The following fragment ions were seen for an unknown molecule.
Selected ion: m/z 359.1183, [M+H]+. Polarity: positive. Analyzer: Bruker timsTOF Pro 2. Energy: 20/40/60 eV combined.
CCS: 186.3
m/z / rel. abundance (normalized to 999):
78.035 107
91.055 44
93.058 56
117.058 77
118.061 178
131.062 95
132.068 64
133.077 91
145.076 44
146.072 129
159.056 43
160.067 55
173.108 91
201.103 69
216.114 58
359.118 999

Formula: C17H18N4O3S
Groups: lactam, sulfonamide, pyridine
Smiles: O=C1CC(NS(=O)(=O)c2cccnc2)C(c2cccnc2)N1C1CC1
